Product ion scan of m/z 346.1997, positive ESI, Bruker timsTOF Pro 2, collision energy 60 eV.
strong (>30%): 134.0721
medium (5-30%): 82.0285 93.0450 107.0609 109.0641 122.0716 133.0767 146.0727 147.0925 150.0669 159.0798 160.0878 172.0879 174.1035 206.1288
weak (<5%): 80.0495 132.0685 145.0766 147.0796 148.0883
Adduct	[M+H]+
Candidate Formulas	C16H23N7O2 (+3.2 ppm), C10H25F2N7O4 (-3.4 ppm), C18H29F2NOS (-4.0 ppm), C13H24F5N5 (-8.0 ppm), C18H32ClNOS (+9.0 ppm); 33 CHNOPSFCl formulas within 10 ppm
Formula	C16H23N7O2
Fragments	174.1035 C10H12N3+, 160.0878 C9H10N3+, 134.0721 C7H8N3+, 122.0716 C6H8N3+, 93.0450 C5H5N2+
Smiles	CCn1nncc1C(=O)NCC1CC(OC)CN1c1cc(C)ncn1
